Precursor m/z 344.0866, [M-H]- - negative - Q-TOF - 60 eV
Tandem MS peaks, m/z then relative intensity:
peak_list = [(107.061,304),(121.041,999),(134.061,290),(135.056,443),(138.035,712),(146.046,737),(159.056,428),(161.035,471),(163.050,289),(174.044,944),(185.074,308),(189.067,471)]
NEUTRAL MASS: 345.0936
PRECURSOR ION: C14H13F3N3O4-
FRAGMENTS: 189.067 C10H9N2O2-, 174.044 C9H6N2O2-, 161.035 C8H5N2O2-, 135.056 C7H7N2O-, 121.041 C6H5N2O-
FORMULA: C14H14F3N3O4
RDBE: 8
GROUPS: carboxylic acid, amide, lactam, pyridine, trifluoromethyl
SMILES: O=C(O)c1ccc(C(=O)NC2CCCN(CC(F)(F)F)C2=O)nc1
